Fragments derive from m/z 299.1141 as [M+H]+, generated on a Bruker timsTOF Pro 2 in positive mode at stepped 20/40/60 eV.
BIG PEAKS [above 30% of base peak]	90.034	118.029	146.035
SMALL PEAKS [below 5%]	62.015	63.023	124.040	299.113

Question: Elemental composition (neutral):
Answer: C15H14N4O3
Question: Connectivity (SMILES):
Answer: COc1ccc(NC(=O)c2ccc3[nH]nnc3c2)c(OC)c1
Question: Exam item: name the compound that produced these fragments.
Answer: N-(2,4-dimethoxyphenyl)-1H-1,2,3-benzotriazole-5-carboxamide
